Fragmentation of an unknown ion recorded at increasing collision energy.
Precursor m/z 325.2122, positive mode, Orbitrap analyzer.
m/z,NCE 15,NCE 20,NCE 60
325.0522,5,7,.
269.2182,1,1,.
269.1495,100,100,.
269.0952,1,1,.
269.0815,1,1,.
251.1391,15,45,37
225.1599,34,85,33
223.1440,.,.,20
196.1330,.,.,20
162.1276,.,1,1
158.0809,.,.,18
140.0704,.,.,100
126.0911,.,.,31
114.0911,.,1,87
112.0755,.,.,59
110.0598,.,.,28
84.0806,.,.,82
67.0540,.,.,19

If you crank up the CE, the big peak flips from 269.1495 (C13H21N2O4+) to 140.0704 (C7H10NO2+).
ADDUCT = [M+H]+
FRAGMENTS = 269.1495 C13H21N2O4+; 251.1391 C13H19N2O3+; 225.1599 C12H21N2O2+; 223.1440 C12H19N2O2+; 196.1330 C11H18NO2+; 158.0809 C7H12NO3+; 140.0704 C7H10NO2+; 126.0911 C7H12NO+
FORMULA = C17H28N2O4
SMILES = CC(C)(C)OC(=O)N1CCCC(C(=O)N2CC3COCC3C2)C1
